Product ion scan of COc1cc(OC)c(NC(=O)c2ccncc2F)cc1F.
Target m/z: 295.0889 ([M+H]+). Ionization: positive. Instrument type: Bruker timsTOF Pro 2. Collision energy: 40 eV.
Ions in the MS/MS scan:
97.033|100.0
98.041|70.5 (C5H5FN+)
156.046|45.9
124.020|20.5
96.025|13.1 (C5H3FN+)
128.051|9.1 (C6H7FNO+)
171.070|7.8
111.049|5.6
117.070|5.3
